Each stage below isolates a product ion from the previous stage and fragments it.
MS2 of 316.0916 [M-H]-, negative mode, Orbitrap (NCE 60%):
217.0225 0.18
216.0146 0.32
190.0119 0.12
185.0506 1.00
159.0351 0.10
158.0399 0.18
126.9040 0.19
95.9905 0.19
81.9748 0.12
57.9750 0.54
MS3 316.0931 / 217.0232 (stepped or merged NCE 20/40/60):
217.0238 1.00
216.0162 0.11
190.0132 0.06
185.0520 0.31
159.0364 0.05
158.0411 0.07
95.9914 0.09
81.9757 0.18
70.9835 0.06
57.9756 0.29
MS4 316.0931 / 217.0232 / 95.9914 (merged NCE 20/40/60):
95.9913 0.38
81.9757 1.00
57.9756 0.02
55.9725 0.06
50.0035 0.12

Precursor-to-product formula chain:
C16H15FN3OS-, minus C5H9NO gives C11H6FN2S-
FORMULA	C16H16FN3OS
SMILES	CC(C)(C)NC(=O)c1csc2nc(-c3ccc(F)cc3)cn12
